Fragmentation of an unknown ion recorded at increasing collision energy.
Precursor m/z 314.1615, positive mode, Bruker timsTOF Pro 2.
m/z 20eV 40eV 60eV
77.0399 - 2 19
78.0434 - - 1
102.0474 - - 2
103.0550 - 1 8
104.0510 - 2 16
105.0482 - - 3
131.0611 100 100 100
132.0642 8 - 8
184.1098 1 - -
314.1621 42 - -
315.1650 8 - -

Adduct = [M+H]+
Formula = C16H19N5O2
Smiles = Cc1noc(C2CCC(CNCc3cccc4cn[nH]c34)O2)n1
